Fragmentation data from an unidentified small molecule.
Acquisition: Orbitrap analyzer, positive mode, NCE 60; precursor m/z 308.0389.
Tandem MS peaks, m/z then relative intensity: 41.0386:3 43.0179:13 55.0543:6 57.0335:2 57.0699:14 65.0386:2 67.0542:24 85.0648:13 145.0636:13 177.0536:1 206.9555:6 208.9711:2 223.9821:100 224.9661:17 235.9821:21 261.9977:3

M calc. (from [M+H]+): 308.0389 - 1.0073 = 307.0316 Da
Elemental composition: C13H14BrN3O, -1.3 ppm, RDBE 8.
Which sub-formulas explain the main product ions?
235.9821 C9H7BrN3+, loss of C4H8O
223.9821 C8H7BrN3+, loss of C5H8O
206.9555 C8H4BrN2+, loss of C5H11NO
145.0636 C8H7N3+, loss of C5H8BrO
85.0648 C5H9O+, loss of C8H6BrN3
67.0542 C5H7+, loss of C8H8BrN3O
57.0699 C4H9+, loss of C9H6BrN3O; butyl cation
55.0543 C4H7+, loss of C9H8BrN3O
43.0179 C2H3O+, loss of C11H12BrN3
Here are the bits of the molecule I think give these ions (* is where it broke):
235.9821 *CNc1ncc2cc(Br)ccc2n1
223.9821 *Nc1ncc2cc(Br)ccc2n1
206.9555 *c1ncc2cc(Br)ccc2n1
145.0636 *Nc1ncc2cc(*)ccc2n1
Best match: Brc1ccc2nc(NCC3CCCO3)ncc2c1 [C13H14BrN3O]
